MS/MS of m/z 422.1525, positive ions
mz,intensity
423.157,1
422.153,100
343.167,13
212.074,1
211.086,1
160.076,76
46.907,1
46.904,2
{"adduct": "[M+H]+", "formula": "C23H23N3O3S", "fragments": "343.167 C22H21N3O+; 160.076 C10H10NO+", "smiles": "CS(=O)(=O)N1CCCc2cc(C(=O)Nc3ccc(Cc4ccncc4)cc3)ccc21", "instrument": "Orbitrap ID-X", "collision_energy": "NCE 20%"}
